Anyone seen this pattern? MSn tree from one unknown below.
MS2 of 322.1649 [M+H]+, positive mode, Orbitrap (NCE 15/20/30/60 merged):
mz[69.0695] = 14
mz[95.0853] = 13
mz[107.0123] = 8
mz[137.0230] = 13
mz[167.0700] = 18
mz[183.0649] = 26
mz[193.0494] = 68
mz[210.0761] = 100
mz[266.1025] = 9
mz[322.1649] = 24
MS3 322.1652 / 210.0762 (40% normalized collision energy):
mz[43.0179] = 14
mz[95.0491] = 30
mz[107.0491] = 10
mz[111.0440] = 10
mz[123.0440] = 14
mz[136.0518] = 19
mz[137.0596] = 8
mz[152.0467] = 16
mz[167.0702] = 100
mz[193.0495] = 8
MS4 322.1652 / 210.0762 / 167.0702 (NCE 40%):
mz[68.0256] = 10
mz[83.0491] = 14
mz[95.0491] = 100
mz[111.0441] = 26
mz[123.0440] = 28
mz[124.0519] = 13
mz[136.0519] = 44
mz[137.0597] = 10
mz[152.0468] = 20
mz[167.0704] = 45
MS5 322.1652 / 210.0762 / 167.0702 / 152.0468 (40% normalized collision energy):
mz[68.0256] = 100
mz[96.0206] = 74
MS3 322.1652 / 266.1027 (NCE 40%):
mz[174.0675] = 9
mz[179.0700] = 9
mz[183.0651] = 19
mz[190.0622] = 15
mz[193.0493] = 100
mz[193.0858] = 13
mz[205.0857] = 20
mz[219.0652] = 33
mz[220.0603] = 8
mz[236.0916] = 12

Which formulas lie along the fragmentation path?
C17H24NO5+, minus C7H12O gives C10H12NO4+, minus CHNO gives C9H11O3+, minus CH3 gives C8H8O3+
C17H24NO5+, minus C4H8 gives C13H16NO5+
Top-ranked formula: C17H23NO5
What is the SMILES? C1CC(NC(=O)c2cc(OC)c3c(c2)OCCO3)CC(C)(C)O1
